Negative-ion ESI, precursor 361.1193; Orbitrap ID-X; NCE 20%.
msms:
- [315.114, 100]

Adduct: [M+HCOO]-
Formula: C20H16N2O2
Groups: amide; benzene ring
Smiles: Cc1ccc2onc(CC(=O)Nc3ccc4ccccc4c3)c2c1
